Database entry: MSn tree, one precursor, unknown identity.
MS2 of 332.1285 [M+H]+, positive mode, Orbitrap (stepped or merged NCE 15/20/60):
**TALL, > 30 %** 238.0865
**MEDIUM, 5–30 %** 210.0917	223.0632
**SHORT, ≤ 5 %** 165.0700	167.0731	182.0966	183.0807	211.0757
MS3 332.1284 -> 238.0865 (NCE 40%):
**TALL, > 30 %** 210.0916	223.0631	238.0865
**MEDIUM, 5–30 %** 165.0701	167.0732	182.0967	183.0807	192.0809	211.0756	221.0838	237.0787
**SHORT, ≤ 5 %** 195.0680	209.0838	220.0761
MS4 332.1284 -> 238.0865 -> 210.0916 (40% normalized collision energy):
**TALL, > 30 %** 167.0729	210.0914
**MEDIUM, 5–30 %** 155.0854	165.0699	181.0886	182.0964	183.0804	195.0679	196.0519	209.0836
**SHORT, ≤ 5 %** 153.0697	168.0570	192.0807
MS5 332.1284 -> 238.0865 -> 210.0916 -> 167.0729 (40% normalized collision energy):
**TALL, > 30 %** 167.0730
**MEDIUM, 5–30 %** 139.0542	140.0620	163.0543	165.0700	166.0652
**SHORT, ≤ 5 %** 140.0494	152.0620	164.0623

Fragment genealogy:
C21H18NO3+ -(C6H6O)-> C15H12NO2+ -(CO)-> C14H12NO+ -(C2H3O)-> C12H9N+
Empirical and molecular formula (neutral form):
C21H17NO3
Translate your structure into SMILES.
Cc1cccc2c1NC(=O)C2(c1ccc(O)cc1)c1ccc(O)cc1
Give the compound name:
BHPI
